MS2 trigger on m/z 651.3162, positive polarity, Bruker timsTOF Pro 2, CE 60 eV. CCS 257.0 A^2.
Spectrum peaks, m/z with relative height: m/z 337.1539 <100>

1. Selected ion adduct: [2M+Na]+
2. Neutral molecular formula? C18H22N2O3
